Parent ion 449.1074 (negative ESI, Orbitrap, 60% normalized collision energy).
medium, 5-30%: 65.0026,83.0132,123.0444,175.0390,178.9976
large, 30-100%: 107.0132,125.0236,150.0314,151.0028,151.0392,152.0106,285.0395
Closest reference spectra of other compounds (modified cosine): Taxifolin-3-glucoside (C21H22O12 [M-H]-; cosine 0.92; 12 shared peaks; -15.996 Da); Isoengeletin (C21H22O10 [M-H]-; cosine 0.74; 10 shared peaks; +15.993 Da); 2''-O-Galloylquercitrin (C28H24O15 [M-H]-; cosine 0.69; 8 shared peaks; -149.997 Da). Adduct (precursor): [M-H]-. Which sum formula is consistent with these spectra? C21H22O11. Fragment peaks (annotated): 152.0106 C7H4O4-, 151.0392 C8H7O3-, 151.0028 C7H3O4-, 125.0236 C6H5O3-, 107.0132 C6H3O2-. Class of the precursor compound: Flavonoid glycosides. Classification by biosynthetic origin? Shikimates and Phenylpropanoids / Flavonoids. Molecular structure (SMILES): CC1OC(OC2C(=O)c3c(O)cc(O)cc3OC2c2ccc(O)c(O)c2)C(O)C(O)C1O. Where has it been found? Smilax glabra, Vitis vinifera and others.
